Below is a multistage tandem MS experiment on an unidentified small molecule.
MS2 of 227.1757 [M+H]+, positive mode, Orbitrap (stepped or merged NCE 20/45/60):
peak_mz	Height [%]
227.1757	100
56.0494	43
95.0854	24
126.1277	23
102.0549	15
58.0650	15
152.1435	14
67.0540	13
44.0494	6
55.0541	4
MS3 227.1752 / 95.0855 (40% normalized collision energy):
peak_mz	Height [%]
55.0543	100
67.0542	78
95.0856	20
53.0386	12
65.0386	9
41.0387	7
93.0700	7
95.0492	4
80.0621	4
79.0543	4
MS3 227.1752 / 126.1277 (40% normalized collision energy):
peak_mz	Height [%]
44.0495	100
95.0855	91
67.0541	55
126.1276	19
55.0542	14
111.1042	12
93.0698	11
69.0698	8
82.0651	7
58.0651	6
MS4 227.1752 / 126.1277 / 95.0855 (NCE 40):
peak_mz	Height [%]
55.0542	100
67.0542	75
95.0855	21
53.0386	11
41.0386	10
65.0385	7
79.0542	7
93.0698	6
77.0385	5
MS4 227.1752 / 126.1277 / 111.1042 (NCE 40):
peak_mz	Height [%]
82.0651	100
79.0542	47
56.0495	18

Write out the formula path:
C12H23N2O2+, minus C5H12N2O2 gives C7H11+
C12H23N2O2+, minus C4H7NO2 gives C8H16N+, minus CH5N gives C7H11+
C12H23N2O2+, minus C4H7NO2 gives C8H16N+, minus CH3 gives C7H13N+
{"formula": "C12H22N2O2", "smiles": "N1(CC(=O)O)CCN(C)CC12CCCCC2"}
